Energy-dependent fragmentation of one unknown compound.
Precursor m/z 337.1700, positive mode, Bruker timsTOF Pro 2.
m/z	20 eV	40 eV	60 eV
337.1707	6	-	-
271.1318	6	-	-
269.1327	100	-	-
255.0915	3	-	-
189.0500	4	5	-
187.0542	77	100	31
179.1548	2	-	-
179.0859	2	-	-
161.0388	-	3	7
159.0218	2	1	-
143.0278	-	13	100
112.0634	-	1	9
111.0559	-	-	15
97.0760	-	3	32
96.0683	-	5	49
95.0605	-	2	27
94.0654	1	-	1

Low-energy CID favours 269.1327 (C13H21N2O2S+), whereas high-energy CID favours 143.0278 (C5H7N2OS+).
ADDUCT: [M+H]+
FRAGMENTS: 269.1327 C13H21N2O2S+, 143.0278 C5H7N2OS+, 97.0760 C5H9N2+, 96.0683 C5H8N2+, 95.0605 C5H7N2+
FORMULA: C16H24N4O2S
SMILES: Cc1nc(S(=O)(=O)CCn2cccn2)n(C2CCCCC2)c1C
